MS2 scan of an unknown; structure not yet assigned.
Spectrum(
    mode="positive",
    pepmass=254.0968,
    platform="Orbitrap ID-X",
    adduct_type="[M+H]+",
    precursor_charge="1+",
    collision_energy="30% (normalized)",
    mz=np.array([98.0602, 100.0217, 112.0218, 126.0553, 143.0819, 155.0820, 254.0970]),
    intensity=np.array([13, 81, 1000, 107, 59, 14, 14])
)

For [M+H]+ the neutral molecule weighs 254.0968 - 1.0073 = 253.0895.
Mass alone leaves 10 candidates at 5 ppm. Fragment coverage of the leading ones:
C8H16FN3O3S -0.5 ppm, 100%
C9H20NO3PS -2.5 ppm, 94%
C11H15N3O2S +4.1 ppm, 100%
Tie-break: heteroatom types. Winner C11H15N3O2S (+4.1 ppm, RDBE 6); runner-up C8H16FN3O3S needs more element kinds.
Here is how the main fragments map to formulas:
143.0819 C6H11N2O2+, loss of C5H5NS
126.0553 C6H8NO2+, loss of C5H8N2S
112.0218 C5H6NS+, loss of C6H10N2O2
100.0217 C4H6NS+, loss of C7H10N2O2
Fragmentation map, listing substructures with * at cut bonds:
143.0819 *NC(=O)C1CCNC(=O)C1
126.0553 *C(=O)C1CCNC(=O)C1
112.0218 *Cc1scnc1C
100.0217 *c1scnc1C
Best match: Cc1ncsc1CNC(=O)C1CCNC(=O)C1 [C11H15N3O2S]
